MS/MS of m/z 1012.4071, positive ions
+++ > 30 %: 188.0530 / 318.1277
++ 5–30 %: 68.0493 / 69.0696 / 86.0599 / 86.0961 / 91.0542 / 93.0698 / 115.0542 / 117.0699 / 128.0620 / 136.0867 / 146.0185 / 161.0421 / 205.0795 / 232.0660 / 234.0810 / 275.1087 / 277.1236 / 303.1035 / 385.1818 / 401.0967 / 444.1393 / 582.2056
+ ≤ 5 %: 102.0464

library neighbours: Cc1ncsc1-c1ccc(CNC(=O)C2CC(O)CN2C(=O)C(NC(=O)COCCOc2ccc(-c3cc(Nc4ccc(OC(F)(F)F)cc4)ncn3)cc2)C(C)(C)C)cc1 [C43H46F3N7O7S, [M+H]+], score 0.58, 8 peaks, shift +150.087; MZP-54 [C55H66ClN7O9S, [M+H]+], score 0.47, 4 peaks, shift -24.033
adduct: [M+H]+
formula: C50H62ClN11O6S2
precursor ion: C50H63ClN11O6S2+
fragments: 205.0795 C11H13N2S+; 188.0530 C11H10NS+; 91.0542 C7H7+
groups: amide; alcohol; benzene ring; piperazine; pyrrolidine; thiazole; pyrimidine
smiles: Cc1nc(Nc2ncc(C(=O)Nc3c(C)cccc3Cl)s2)cc(N2CCN(C(=O)CCCCCCC(=O)NC(C(=O)N3CC(O)CC3C(=O)NCc3ccc(-c4scnc4C)cc3)C(C)(C)C)CC2)n1
instrument: Orbitrap ID-X, MSn scans merged into one pseudo-MS2
collision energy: merged NCE 20/30/40/60
